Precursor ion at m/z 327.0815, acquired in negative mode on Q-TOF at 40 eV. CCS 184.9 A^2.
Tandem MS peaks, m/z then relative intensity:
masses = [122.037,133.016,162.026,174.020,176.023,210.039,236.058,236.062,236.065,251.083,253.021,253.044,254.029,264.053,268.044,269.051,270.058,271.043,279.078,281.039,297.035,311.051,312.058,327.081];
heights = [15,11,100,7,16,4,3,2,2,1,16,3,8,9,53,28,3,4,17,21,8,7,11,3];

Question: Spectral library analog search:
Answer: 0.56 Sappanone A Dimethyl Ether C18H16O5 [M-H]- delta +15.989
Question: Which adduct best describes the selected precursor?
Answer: [M-H]-
Question: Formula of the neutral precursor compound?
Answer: C17H16N2O3S
Question: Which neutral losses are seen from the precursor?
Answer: CH3 (a methyl radical) to 312.058
Question: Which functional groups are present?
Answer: amide, methoxy, benzene ring, thiazole
Question: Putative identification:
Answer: 3,5-dimethoxy-N-(6-methyl-1,3-benzothiazol-2-yl)benzamide
Question: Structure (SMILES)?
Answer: COc1cc(OC)cc(C(=O)Nc2nc3ccc(C)cc3s2)c1
